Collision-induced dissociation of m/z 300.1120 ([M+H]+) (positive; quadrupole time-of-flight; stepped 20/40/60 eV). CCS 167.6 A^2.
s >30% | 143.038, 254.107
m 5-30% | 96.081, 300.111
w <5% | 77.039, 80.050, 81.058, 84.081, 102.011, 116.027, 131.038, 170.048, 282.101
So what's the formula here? C13H18ClN3O3. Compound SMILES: Cc1nn(CC(=O)NC2(C(=O)O)CCCC2)c(C)c1Cl.
